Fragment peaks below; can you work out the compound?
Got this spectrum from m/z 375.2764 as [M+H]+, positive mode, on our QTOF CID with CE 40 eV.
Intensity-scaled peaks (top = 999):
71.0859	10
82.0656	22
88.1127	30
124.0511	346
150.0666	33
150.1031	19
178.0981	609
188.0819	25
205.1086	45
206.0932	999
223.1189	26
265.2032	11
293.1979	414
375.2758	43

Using [M+H]+, the arithmetic 375.2764 - 1.0073 gives 374.2691 Da for M.
18 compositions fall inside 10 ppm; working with C21H34N4O2 (+2.5 ppm; RDBE 7).
With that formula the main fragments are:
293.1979 C15H25N4O2+, loss of C6H10
206.0932 C10H12N3O2+, loss of C11H23N
205.1086 C10H13N4O+, loss of C11H22O
178.0981 C9H12N3O+, loss of C12H23NO
150.0666 C7H8N3O+, loss of C14H27NO
124.0511 C5H6N3O+, loss of C16H29NO
88.1127 C5H14N+, loss of C16H21N3O2
Assign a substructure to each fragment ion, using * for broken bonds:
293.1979 *Oc1cncc(N2CCC(C(=O)NC(C)C(C)C)CC2)n1
206.0932 *Oc1cncc(N2CCC(C(*)=O)CC2)n1
205.1086 *NC(=O)C1CCN(c2cncc(*)n2)CC1
178.0981 *Oc1cncc(N2CCC(*)CC2)n1
This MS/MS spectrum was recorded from CC(C)C(C)NC(=O)C1CCN(c2cncc(OCC3CCCC3)n2)CC1, which has the formula C21H34N4O2.
